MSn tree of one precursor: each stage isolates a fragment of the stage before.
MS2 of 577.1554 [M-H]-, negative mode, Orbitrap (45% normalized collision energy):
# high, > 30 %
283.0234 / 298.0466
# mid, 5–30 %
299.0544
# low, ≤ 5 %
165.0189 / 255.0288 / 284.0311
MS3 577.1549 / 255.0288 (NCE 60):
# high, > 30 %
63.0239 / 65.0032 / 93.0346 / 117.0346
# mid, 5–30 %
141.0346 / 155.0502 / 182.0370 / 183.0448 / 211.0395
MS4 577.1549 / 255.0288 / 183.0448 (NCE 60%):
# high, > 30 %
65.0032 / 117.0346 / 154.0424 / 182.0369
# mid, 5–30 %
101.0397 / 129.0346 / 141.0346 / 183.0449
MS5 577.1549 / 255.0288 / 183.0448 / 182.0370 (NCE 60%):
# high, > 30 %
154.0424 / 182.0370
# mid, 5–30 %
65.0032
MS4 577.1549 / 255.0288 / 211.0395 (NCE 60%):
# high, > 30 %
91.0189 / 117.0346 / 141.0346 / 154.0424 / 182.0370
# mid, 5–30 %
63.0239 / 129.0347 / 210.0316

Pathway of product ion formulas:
C27H29O14-, minus C13H22O9 gives C14H7O5-, minus CO2 gives C13H7O3-
formula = C27H30O14
class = Flavonoid glycosides
smiles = COc1cc(O)c2c(=O)c(OC3OC(CO)C(O)C3OC3OC(C)C(O)C(O)C3O)c(-c3ccc(O)cc3)oc2c1
